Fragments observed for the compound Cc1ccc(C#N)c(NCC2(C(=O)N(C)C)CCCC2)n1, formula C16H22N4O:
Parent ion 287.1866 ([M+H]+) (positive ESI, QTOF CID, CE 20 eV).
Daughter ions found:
242.1296 999
146.0721 467
214.1347 391
287.1877 99
134.0722 29
Collision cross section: 169.0
